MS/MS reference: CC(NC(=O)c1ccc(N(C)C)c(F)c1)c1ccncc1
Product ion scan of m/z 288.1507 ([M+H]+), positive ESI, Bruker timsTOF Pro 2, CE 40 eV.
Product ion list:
166.067:100[C9H9FNO+] 138.072:17[C8H9FN+] 123.048:5[C7H6FN+] 118.065:3[C8H8N+] 107.060:3[C6H7N2+] 121.076:2[C7H9N2+] 109.045:2[C7H6F+] 97.046:2[C6H6F+]
CCS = 175.3
